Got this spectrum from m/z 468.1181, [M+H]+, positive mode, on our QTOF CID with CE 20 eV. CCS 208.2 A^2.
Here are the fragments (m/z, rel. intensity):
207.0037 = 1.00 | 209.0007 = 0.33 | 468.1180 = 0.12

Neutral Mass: 467.1104
Precursor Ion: C21H27ClN3O3S2+
Fragments: 207.0037 C11H8ClS+
Formula: C21H26ClN3O3S2
Rdbe: 10
Groups: amide; sulfone; tertiary amine; benzene ring; piperazine; thiophene; aryl chloride
Smiles: C(=O)(CN1CCN(Cc2ccc(-c3ccccc3Cl)s2)CC1)NC1CCS(=O)(=O)C1
